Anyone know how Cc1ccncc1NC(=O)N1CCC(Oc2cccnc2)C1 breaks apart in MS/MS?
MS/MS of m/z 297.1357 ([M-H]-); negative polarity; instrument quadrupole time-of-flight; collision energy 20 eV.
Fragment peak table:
94.0304 100
202.0987 29
133.0409 11
297.1353 6
